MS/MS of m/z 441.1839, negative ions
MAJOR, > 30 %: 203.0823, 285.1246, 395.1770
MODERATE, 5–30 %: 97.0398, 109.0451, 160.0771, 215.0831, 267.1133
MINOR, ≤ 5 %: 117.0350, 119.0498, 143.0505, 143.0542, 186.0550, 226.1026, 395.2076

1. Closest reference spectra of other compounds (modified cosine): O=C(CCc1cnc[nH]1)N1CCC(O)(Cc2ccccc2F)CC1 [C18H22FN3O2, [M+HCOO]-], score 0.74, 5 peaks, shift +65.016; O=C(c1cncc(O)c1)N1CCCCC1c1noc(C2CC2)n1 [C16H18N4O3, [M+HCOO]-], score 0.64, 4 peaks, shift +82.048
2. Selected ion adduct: [M+HCOO]-
3. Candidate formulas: C23H25FN2O3 (+2.0 ppm), C31H24 (-5.3 ppm), C23H28ClF3 (+6.4 ppm), C18H28N4O4S (+6.5 ppm); 91 CHNOPSFCl formulas within 10 ppm
4. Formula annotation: C23H25FN2O3
5. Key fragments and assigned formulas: 395.1770 C23H24FN2O3-; 285.1246 C16H17N2O3-; 267.1133 C16H15N2O2-; 215.0831 C12H11N2O2-; 203.0823 C11H11N2O2-; 160.0771 C10H10NO-; 109.0451 C7H6F-; 97.0398 C4H5N2O-
6. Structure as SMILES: CC(NC(=O)N1CCC(O)(Cc2ccc(F)cc2)CC1)c1cc2ccccc2o1
7. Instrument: Bruker timsTOF Pro 2
8. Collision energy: stepped 20/40/60 eV
9. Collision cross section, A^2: 221.2
